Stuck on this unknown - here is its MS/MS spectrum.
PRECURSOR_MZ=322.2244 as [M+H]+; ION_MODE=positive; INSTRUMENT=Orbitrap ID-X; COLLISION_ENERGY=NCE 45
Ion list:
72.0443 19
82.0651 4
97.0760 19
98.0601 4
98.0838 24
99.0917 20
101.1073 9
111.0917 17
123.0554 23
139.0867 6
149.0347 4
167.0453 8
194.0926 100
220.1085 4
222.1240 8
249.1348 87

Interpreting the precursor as [M+H]+ gives M = 322.2244 - 1.0073, i.e. 321.2171 Da.
Got 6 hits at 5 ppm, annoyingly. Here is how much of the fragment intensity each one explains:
C13H28FN5O3 -1.5 ppm, 33%
C16H27N5O2 +2.0 ppm, 98%
C14H32N3O3P -3.1 ppm, 33%
C16H35NOS2 +3.5 ppm, 30%
C11H28ClN9 +4.7 ppm, 50%
The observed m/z 72.0443 matches C3H6NO+, which is contained in C16H27N5O2 and absent from C11H28ClN9.
Since C16H27N5O2 explains more fragment intensity than any rival, it was chosen (+2.0 ppm, RDBE 6).
Taking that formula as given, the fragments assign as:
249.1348 C12H17N4O2+, loss of C4H11N
194.0926 C9H12N3O2+, loss of C7H16N2
123.0554 C6H7N2O+, loss of C10H21N3O
111.0917 C6H11N2+, loss of C10H17N3O2
101.1073 C5H13N2+, loss of C11H15N3O2
99.0917 C5H11N2+, loss of C11H17N3O2
98.0838 C5H10N2+, loss of C11H18N3O2
97.0760 C5H9N2+, loss of C11H19N3O2
72.0443 C3H6NO+, loss of C13H22N4O
Structural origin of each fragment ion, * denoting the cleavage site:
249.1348 *C(=O)Cn1nc(C(=O)N2CCN(C)CC2)cc1C
101.1073 *N1CCN(C)CC1
99.0917 *N1CCN(C)CC1
98.0838 *N1CCN(C)CC1
Compound: Cc1cc(C(=O)N2CCN(C)CC2)nn1CC(=O)NCC(C)C; Formula: C16H27N5O2
